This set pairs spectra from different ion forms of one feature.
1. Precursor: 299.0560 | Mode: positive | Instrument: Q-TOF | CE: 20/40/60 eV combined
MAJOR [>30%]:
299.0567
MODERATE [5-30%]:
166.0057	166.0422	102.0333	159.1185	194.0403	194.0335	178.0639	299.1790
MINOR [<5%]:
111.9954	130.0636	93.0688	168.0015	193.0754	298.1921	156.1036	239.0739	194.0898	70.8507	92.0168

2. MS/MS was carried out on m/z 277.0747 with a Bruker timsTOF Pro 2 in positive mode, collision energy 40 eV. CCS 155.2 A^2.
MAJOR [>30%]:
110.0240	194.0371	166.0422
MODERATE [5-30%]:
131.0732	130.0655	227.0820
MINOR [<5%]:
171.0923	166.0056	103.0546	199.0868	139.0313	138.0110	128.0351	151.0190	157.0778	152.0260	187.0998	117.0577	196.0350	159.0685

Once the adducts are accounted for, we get 276.0668 from 299.0560 as [M+Na]+, 276.0674 from 277.0747 as [M+H]+.
{"formula": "C14H13ClN2O2", "fragments": "from the [M+H]+ precursor, 194.0371 C10H9ClNO+, 166.0422 C9H9ClN+, 131.0732 C9H9N+, 130.0655 C9H8N+, 110.0240 C5H4NO2+", "smiles": "O=C(c1cc(C)on1)N1CCCc2cccc(Cl)c21"}
